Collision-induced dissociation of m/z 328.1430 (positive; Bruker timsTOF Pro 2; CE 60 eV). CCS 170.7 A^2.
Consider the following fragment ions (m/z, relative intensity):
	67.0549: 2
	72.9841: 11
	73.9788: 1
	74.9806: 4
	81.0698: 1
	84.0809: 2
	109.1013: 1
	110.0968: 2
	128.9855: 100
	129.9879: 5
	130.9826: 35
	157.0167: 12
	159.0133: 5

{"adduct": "[M+H]+", "formula": "C15H22ClN3O3", "smiles": "CCn1ncc(Cl)c1C(=O)N1CCCC(C(C)(C)C(=O)O)C1", "name": "2-[1-(4-chloro-1-ethyl-1H-pyrazole-5-carbonyl)piperidin-3-yl]-2-methylpropanoic acid"}
